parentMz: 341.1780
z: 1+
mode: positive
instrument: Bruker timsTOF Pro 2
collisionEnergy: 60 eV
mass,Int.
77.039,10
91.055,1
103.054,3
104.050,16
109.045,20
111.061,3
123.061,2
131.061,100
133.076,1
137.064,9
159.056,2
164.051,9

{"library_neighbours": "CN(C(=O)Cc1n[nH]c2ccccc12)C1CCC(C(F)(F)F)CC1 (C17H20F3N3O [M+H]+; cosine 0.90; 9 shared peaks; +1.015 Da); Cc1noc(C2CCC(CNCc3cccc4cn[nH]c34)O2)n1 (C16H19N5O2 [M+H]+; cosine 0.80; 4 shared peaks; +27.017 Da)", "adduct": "[M+H]+", "formula": "C19H21FN4O", "precursor_ion": "C19H22FN4O+", "fragments": "164.051 C9H7FNO+, 137.064 C8H8FN+, 131.061 C8H7N2+, 111.061 C7H8F+, 109.045 C7H6F+, 104.050 C7H6N+", "groups": "amide; tertiary amine; benzene ring; pyrazole; aryl fluoride", "name": "N-({4-[(dimethylamino)methyl]-3-fluorophenyl}methyl)-2-(1H-indazol-3-yl)acetamide", "smiles": "CN(C)Cc1ccc(CNC(=O)Cc2n[nH]c3ccccc23)cc1F"}
